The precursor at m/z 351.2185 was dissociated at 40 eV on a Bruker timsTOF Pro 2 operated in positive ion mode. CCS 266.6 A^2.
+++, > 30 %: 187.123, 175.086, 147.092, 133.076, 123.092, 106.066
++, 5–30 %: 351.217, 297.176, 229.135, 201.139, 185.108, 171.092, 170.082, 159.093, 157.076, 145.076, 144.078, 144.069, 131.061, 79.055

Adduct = [M+H]+
Precursor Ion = C21H27N4O+
Formula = C21H26N4O
Groups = amide, pyridine, pyrazole
Smiles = Cc1cccc(CNC(=O)C2C3CCC2(c2ccnn2C2CCC2)C3)n1
